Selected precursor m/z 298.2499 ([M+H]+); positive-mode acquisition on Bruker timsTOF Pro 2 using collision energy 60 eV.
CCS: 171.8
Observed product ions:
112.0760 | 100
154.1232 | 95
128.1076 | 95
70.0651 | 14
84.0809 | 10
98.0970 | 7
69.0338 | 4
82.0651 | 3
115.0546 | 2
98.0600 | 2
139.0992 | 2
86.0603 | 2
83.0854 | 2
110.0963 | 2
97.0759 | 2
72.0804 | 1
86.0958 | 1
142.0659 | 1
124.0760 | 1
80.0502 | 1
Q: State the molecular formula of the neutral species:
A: C16H31N3O2
Q: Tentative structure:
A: O1CCN(CCN2CCN(CCC)C(=O)C2(C)C)C(C)C1
